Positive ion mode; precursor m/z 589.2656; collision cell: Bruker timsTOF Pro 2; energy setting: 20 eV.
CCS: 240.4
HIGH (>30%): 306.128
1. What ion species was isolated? [2M+Na]+
2. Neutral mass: 283.1384
3. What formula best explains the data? C15H19F2NO2
4. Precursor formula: C30H38F4N2NaO4+
